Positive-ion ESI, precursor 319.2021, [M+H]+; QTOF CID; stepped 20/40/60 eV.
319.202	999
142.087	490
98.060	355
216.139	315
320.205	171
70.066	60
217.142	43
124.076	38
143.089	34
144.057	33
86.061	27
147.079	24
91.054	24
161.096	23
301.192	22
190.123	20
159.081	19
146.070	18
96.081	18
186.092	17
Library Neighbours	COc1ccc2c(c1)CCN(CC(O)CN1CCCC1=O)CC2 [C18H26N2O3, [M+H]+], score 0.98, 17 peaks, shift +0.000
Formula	C18H26N2O3
Smiles	COc1cccc2c1CCN(CC(O)CN1CCCC1=O)CC2
